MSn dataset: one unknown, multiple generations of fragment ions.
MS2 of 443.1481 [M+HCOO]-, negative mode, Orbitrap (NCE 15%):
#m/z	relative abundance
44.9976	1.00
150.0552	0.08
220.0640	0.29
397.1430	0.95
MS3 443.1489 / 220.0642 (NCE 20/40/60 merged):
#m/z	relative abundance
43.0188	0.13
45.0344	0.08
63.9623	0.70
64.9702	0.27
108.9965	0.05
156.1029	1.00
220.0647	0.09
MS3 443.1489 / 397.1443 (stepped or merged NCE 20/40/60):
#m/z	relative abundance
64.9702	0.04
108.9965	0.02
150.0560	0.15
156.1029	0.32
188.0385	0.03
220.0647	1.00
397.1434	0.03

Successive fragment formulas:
C19H27N2O8S-, minus C11H13NO4 gives C8H14NO4S-
C19H27N2O8S-, minus CH2O2 gives C18H25N2O6S-
{"formula": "C18H26N2O6S", "smiles": "CCOC(=O)C1CCN(S(=O)(=O)CCNC(=O)c2ccc(OC)cc2)CC1"}
